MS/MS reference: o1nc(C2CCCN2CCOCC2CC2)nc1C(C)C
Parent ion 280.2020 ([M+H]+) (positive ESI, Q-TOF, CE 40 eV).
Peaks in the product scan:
{168.139 (999) = C10H18NO+; 98.096 (744) = C6H12N+; 114.092 (237) = C6H12NO+; 96.081 (162) = C6H10N+; 70.065 (102) = C4H8N+; 124.113 (53) = C8H14N+; 112.075 (40) = C6H10NO+; 113.084 (23) = C6H11NO+}
